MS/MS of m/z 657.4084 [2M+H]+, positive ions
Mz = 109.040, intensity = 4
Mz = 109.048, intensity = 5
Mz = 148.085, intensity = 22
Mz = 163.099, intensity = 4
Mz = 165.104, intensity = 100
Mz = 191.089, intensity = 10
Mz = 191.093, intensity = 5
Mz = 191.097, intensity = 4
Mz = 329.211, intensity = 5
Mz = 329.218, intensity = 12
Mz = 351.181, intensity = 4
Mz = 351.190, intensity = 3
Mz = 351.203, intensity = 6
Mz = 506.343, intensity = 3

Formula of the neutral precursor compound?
C17H24N6O
Functional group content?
amide; pyrrolidine; pyrazole
Name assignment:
6-{1-[5-methyl-1-(2-methylpropyl)-1H-pyrazole-4-carbonyl]pyrrolidin-2-yl}pyridazin-3-amine
Structure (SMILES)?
C1CCC(c2ccc(N)nn2)N1C(=O)c1cnn(CC(C)C)c1C
Instrument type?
Bruker timsTOF Pro 2
Which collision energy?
60 eV
Collision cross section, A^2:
259.2
